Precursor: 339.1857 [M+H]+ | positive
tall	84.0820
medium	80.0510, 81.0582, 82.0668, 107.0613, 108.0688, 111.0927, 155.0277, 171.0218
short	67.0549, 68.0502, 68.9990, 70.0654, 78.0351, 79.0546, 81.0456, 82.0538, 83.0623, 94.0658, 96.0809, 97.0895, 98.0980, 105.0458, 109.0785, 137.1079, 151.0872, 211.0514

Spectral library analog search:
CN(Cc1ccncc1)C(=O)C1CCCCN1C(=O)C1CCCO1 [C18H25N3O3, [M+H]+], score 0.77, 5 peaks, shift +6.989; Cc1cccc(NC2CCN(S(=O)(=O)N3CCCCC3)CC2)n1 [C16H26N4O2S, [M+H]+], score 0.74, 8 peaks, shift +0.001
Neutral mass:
338.1776
Which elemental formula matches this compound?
C16H26N4O2S
Give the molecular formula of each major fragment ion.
107.0613 C6H7N2+; 84.0820 C5H10N+; 82.0668 C5H8N+
Total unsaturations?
6
Candidate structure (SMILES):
CCn1nc(C2CC2)cc1S(=O)(=O)N(C1CCNCC1)C1CC1
MS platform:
Bruker timsTOF Pro 2
Which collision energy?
60 eV
Collision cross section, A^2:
182.2
